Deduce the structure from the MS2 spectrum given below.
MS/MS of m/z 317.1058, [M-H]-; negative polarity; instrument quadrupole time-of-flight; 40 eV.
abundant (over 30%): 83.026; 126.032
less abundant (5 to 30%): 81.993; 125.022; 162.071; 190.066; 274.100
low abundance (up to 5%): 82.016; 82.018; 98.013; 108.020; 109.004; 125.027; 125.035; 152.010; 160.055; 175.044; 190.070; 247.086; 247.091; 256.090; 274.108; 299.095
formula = C15H15FN4O3
smiles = CC1c2cc(F)ccc2CCN1C(=O)c1[nH]c(=O)[nH]c(=O)c1N
